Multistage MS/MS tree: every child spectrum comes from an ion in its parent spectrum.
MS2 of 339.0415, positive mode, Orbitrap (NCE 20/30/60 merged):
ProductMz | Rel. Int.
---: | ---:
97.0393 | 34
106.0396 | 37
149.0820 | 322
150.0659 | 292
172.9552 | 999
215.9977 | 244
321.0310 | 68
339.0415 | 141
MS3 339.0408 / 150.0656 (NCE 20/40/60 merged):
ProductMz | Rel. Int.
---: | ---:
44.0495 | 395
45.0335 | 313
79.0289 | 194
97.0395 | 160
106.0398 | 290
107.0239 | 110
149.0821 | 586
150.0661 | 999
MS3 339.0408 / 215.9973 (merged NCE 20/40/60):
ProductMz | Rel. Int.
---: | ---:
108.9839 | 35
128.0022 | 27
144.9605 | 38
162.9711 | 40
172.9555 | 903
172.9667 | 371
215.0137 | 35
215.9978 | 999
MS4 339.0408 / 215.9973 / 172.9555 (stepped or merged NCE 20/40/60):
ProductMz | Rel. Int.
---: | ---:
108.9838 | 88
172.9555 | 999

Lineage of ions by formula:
C14H13Cl2N4O2+, minus C7H5Cl2NO gives C7H8N3O+
C14H13Cl2N4O2+, minus C5H5N3O gives C9H8Cl2NO+, minus C2H5N gives C7H3Cl2O+
Q: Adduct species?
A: [M+H]+
Q: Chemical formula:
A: C14H12Cl2N4O2
Q: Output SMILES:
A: N(CCNC(=O)c1ccc(Cl)cc1Cl)C(=O)c1cnccn1
